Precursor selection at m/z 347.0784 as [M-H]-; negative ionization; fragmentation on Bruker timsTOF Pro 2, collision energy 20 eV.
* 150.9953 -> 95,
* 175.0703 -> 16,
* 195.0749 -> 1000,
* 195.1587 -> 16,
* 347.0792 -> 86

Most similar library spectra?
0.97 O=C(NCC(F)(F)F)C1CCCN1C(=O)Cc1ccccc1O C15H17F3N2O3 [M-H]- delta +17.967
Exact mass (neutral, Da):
348.0852
Candidate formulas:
C15H16ClF3N2O2 (+1.3 ppm), C11H9FN10O3 (+3.9 ppm), C12H25ClO5S2 (+7.1 ppm); 107 CHNOPSFCl formulas within 10 ppm
What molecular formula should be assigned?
C15H16ClF3N2O2
Main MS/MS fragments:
195.0749 C7H10F3N2O-, 150.9953 C8H4ClO-
Assigned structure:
O=C(NCC(F)(F)F)C1CCCN1C(=O)Cc1cccc(Cl)c1
